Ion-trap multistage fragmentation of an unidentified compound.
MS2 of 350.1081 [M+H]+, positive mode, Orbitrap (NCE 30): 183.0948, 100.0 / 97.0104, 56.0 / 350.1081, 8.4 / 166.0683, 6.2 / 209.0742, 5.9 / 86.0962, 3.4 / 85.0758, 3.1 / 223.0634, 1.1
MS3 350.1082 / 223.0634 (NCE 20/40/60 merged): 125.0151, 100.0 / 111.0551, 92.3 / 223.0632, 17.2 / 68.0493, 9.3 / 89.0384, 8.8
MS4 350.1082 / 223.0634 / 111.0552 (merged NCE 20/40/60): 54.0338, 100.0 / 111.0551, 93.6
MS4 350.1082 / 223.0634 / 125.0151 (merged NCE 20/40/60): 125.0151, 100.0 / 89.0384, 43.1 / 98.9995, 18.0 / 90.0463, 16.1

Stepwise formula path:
C17H21ClN3OS+, minus C6H9NS gives C11H12ClN2O+, minus C6H5Cl gives C5H7N2O+
C17H21ClN3OS+, minus C6H9NS gives C11H12ClN2O+, minus C4H6N2O gives C7H6Cl+
- Determine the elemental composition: C17H20ClN3OS
- What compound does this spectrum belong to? 1-[(4-chlorophenyl)methyl]-3-{1-[(thiophen-3-yl)methyl]pyrrolidin-3-yl}urea
- Predicted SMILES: O=C(NCc1ccc(Cl)cc1)NC1CCN(Cc2ccsc2)C1
